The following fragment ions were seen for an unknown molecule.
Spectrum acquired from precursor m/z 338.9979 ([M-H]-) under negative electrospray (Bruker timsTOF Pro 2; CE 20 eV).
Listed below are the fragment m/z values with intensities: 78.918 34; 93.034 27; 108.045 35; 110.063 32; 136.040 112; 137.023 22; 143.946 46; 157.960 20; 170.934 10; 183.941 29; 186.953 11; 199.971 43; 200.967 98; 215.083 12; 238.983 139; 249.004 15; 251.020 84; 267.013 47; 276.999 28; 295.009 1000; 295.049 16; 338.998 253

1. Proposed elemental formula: C13H13BrN2O4
2. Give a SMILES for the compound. Cc1oc(CNC(=O)c2cc(Br)cn2C)cc1C(=O)O
3. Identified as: 5-{[(4-bromo-1-methyl-1H-pyrrol-2-yl)formamido]methyl}-2-methylfuran-3-carboxylic acid
